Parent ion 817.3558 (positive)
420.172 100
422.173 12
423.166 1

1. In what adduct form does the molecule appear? [2M+Na]+
2. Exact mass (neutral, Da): 397.1824
3. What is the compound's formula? C22H27N3O2S
4. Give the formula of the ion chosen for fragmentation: C44H54N6NaO4S2+
5. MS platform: Bruker timsTOF Pro 2
6. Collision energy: 60 eV
7. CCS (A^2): 281.1
